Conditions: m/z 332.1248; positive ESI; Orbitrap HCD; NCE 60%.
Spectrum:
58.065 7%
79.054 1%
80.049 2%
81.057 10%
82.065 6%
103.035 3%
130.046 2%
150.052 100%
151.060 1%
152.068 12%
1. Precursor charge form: [M+H]+
2. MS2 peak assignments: 152.068 C6H9F3N+, 150.052 C6H7F3N+, 58.065 C3H8N+
3. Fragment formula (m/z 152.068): C6H9F3N+
4. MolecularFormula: C11H20F3N3O3S
5. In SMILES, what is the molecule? CCNC(=O)CN1CC(C(F)(F)F)C(S(=O)(=O)N(C)C)C1
